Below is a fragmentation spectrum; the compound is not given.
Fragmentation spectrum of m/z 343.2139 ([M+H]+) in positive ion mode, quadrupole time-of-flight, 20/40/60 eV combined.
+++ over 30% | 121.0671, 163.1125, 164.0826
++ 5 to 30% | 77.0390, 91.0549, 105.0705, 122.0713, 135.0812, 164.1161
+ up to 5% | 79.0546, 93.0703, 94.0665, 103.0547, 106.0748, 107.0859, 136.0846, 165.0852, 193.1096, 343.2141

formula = C19H26N4O2
smiles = C(C)COc1cc(C)ccc1CNC(=O)NC1CCc2[nH]ncc2C1
